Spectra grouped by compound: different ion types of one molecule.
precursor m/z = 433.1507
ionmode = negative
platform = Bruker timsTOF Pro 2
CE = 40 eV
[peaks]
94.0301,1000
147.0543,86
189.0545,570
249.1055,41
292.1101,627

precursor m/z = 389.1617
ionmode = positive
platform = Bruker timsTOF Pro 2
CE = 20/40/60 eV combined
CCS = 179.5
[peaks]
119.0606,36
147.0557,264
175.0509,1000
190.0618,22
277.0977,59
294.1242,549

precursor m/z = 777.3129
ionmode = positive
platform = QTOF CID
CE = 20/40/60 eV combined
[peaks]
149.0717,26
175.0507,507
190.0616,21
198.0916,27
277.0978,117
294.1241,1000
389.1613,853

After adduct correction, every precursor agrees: 388.1525 from 433.1507 as [M+HCOO]-; 388.1544 from 389.1617 as [M+H]+; 388.1528 from 777.3129 as [2M+H]+.
Elemental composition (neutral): C22H20N4O3. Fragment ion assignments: from the [M+HCOO]- precursor, 292.1101 C17H14N3O2-, 94.0301 C5H4NO-. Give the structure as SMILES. Cn1cc(C(=O)NCc2ccc(Cn3ccccc3=O)cc2)c(-c2ccoc2)n1.
